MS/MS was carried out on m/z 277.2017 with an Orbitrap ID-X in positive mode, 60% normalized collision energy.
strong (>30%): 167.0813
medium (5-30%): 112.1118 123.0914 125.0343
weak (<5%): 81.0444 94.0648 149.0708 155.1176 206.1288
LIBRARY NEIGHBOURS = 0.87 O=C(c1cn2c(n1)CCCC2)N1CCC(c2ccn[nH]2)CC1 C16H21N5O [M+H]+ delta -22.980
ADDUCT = [M+H]+
NEUTRAL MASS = 276.1950
FORMULA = C15H24N4O
FRAGMENTS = 206.1288 C11H16N3O+, 149.0708 C8H9N2O+, 123.0914 C7H11N2+, 112.1118 C7H14N+, 81.0444 C4H5N2+
RDBE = 6
SMILES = C1CCN(C(C)CNC(=O)c2ncc3n2CCCC3)C1
